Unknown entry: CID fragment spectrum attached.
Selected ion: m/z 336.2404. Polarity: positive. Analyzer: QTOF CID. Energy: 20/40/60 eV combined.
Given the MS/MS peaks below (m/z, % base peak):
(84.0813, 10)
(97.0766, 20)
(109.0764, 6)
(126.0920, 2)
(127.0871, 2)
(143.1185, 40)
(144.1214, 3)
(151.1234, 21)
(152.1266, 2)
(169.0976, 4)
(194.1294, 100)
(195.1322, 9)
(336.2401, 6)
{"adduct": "[M+H]+", "neutral_mass": "335.2321", "diagnostic_ions": "84.0813 = tetrahydropyridinium (piperidine type)", "formula": "C17H29N5O2", "smiles": "CC(=O)NC1CCCN(C(=O)NCC(C)Cn2nc(C)cc2C)C1"}
